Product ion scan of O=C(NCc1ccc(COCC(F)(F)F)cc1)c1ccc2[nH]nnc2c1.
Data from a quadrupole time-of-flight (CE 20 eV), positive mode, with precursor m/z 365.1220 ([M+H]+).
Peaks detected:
- +++, above 30% of base peak: 203.0685 [C10H10F3O+]	265.1093
- ++, 5-30%: 146.0355	365.1227 [C17H16F3N4O2+]
- +, below 5%: 175.0619 [C8H7N4O+]
Collision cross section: 255.8
